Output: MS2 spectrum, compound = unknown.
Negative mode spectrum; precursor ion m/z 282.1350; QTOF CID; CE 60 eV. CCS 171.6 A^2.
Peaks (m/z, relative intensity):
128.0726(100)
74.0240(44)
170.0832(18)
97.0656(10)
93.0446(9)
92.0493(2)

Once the [M-H]- adduct is accounted for, M = 282.1350 + 1.0073 = 283.1423 Da.
Within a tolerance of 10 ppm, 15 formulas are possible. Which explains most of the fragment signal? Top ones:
C14H21NO5 +1.1 ppm, 100%
C11H22FNO6 -3.0 ppm, 99%
C12H18FN5O2 -7.7 ppm, 100%
C13H22N3O2P -9.5 ppm, 100%
Equal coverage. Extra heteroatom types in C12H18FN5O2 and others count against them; C14H21NO5 stands (+1.1 ppm, RDBE 5).
Here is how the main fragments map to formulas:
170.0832 C8H12NO3-, loss of C6H8O2
128.0726 C6H10NO2-, loss of C8H10O3
97.0656 C6H9O-, loss of C8H11NO4
74.0240 C2H4NO2-, loss of C12H16O3
Substructures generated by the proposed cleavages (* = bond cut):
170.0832 *N1CC2COCCC2(C(=O)O)C1
128.0726 *N(*)C(=O)COCC1CC1
Our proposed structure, O=C(COCC1CC1)N1CC2COCCC2(C(=O)O)C1, matches the formula C14H21NO5.
